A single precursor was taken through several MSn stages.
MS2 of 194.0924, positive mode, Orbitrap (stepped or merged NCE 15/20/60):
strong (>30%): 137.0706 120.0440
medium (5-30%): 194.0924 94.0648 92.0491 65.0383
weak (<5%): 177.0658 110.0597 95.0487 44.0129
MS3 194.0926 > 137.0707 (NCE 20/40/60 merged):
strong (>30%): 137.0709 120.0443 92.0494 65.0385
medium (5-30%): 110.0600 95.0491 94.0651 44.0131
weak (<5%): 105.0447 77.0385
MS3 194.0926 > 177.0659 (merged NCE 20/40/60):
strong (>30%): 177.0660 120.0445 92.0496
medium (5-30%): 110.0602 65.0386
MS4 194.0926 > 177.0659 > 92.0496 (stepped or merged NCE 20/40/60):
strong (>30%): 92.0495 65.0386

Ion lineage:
C9H12N3O2+ -(C2H3NO)-> C7H9N2O+
C9H12N3O2+ -(H3N)-> C9H9N2O2+ -(C3H3NO2)-> C6H6N+
ADDUCT	[M+H]+
FORMULA	C9H11N3O2
SMILES	NCC(=O)Nc1ccc(C(N)=O)cc1
NAME	4-(2-aminoacetamido)benzamide
